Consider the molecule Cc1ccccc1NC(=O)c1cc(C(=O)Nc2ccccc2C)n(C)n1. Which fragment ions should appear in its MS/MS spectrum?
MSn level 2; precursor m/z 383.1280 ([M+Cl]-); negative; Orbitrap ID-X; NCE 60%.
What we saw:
large (30-100%): 65.014; 214.099 [C12H12N3O-] | medium (5-30%): 106.066 [C7H8N-]
